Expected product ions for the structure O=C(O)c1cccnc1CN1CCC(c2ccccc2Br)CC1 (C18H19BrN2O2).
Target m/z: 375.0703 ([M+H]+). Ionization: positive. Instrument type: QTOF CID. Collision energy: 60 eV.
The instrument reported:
big peaks (> 30 %): 130.078 [C10H10+] / 129.070 [C10H9+]
mid-size peaks (5–30 %): 252.039 [C12H15BrN+] / 168.965 [C7H6Br+] / 136.040 [C7H6NO2+] / 128.063 [C10H8+] / 115.055 [C9H7+] / 108.045 [C6H6NO+] / 102.047 [C8H6+] / 94.066 [C6H8N+] / 93.058 [C6H7N+] / 92.050 [C6H6N+] / 80.050 [C5H6N+] / 70.066 [C4H8N+]
Ion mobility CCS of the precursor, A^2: 181.9
